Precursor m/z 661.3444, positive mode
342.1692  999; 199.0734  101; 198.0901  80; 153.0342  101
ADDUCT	[2M+Na]+
NEUTRAL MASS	319.1784
FORMULA	C18H25NO4
FRAGMENTS	199.0734 C11H12NaO2+, 198.0901 C11H13NNaO+
SMILES	CCC(CNC(=O)C1OC(C)CC1C)(C(=O)O)c1ccccc1
INSTRUMENT	Bruker timsTOF Pro 2
COLLISION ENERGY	60 eV
CCS	250.9
